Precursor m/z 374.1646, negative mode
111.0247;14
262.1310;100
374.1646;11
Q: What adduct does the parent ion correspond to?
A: [M-H]-
Q: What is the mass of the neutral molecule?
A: 375.1707
Q: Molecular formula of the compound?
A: C18H22FN5O3
Q: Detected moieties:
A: alcohol, benzene ring, pyrazole, pyrimidine, aryl fluoride
Q: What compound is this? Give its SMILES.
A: CC(C)(C)n1ncc2c(=O)[nH]c(NCC(O)COc3ccc(F)cc3)nc21
Q: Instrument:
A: Orbitrap ID-X
Q: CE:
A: NCE 20
